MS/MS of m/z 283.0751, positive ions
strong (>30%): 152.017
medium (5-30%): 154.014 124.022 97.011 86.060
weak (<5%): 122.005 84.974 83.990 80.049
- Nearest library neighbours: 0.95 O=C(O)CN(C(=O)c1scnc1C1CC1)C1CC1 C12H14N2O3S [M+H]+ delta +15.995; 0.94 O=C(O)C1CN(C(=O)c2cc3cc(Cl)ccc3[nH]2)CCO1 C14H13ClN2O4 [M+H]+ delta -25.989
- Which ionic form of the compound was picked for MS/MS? [M+H]+
- Possible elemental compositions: C12H20ClFS2 (-0.3 ppm), C12H14N2O4S (+1.4 ppm), C10H19O5PS (-4.5 ppm); 45 CHNOPSFCl formulas within 10 ppm
- Neutral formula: C12H14N2O4S
- Give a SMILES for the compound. O=C(O)C1COCCN1C(=O)c1csc(C2CC2)n1
- MS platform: Bruker timsTOF Pro 2
- Which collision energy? 40 eV
- CCS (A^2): 161.6
